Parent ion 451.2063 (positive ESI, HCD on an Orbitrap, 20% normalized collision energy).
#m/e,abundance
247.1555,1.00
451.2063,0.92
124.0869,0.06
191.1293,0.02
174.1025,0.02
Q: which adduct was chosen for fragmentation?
[M+H]+
Formulas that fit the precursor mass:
C21H25F3N6O2 (-0.2 ppm), C31H27FO2 (-1.1 ppm), C16H26ClF3N10 (+1.7 ppm), C16H28F2N8O3S (+3.8 ppm), C23H34N2O3S2 (-4.6 ppm); 96 CHNOPSFCl formulas within 5 ppm
Suggest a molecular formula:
C21H25F3N6O2
What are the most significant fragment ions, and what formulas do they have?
247.1555 C13H19N4O+
Structural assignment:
C1C(Nc2ncnc3c2CN(c2cnc(OC)c(C(F)(F)F)c2)CC3)CCN1C(=O)CC
What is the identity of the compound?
Leniolisib
